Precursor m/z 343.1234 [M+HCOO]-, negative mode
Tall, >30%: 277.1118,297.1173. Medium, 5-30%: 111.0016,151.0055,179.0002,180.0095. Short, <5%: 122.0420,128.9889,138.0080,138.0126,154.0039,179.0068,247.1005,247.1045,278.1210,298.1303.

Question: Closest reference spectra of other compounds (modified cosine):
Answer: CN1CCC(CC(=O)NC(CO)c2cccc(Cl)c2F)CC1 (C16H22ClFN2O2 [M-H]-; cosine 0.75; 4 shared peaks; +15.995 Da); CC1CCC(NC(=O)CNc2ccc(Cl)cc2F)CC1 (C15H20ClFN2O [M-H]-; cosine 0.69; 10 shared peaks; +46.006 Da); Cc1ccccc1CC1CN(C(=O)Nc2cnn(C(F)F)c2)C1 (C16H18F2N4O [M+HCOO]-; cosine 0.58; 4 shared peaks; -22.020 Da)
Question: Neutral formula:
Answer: C15H20ClFN2O
Question: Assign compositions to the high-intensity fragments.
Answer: 297.1173 C15H19ClFN2O-; 277.1118 C15H18ClN2O-; 179.0002 C8H4ClN2O-
Question: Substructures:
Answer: amide; aniline nitrogen; benzene ring; aryl fluoride; aryl chloride
Question: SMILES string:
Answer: CC1CCCCC1NC(=O)CNc1ccc(Cl)cc1F
Question: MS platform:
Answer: Bruker timsTOF Pro 2
Question: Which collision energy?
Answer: stepped 20/40/60 eV
Question: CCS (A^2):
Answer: 179.6
